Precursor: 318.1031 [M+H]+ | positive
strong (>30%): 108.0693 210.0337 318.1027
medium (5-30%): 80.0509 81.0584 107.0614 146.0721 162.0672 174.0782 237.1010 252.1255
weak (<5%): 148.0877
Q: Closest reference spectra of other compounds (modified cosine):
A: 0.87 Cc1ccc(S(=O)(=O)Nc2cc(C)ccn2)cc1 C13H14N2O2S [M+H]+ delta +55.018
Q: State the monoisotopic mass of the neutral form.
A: 317.0946
Q: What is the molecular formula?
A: C14H15N5O2S
Q: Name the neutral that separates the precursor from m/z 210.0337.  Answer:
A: C6H8N2
Q: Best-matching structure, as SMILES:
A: Cc1ccc(NS(=O)(=O)c2cnc3c(c2)c(C)nn3C)nc1
Q: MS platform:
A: Bruker timsTOF Pro 2
Q: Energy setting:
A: 20/40/60 eV combined
Q: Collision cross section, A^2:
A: 176.8
